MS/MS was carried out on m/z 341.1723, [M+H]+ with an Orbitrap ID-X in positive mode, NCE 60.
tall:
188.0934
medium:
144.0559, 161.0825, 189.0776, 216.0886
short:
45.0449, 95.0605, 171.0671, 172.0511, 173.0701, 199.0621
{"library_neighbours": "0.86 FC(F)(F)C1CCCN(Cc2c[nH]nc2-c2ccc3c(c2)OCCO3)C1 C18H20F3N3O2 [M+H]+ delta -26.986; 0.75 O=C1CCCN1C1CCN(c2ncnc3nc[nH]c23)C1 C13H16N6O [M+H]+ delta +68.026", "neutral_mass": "340.1648", "formula": "C17H20N6O2", "fragments": "216.0886 C10H10N5O+, 199.0621 C10H7N4O+, 188.0934 C9H10N5+, 173.0701 C10H9N2O+, 171.0671 C9H7N4+, 144.0559 C8H6N3+", "smiles": "Cc1cc(Nc2cc(N)ncn2)c(=O)n2c1C(=O)NC21CCCCC1", "name": "Tomivosertib"}
